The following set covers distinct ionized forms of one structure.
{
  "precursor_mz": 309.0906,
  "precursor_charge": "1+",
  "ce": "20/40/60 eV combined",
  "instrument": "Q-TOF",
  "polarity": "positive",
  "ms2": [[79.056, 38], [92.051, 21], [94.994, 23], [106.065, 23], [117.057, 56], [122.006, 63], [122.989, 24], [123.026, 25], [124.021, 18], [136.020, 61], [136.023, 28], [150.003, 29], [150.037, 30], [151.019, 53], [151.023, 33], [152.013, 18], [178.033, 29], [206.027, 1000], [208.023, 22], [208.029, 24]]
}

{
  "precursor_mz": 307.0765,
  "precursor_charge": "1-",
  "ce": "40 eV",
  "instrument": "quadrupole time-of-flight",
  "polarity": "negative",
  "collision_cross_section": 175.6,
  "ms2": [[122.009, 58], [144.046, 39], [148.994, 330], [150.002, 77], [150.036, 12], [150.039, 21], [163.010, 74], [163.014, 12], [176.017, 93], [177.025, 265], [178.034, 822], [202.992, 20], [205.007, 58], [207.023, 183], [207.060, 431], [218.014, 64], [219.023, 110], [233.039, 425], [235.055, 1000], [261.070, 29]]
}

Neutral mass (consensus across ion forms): 308.0833 from 309.0906 as [M+H]+; 308.0838 from 307.0765 as [M-H]-
{"formula": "C14H16N2O4S", "fragments": "from the [M+H]+ precursor, 151.023 C8H7OS+, 150.037 C8H8NS+, 122.006 C6H4NS+, 117.057 C8H7N+", "smiles": "O=C(O)C(C)N(C)C(=O)c1ccc2c(c1)NC(=O)CCS2"}
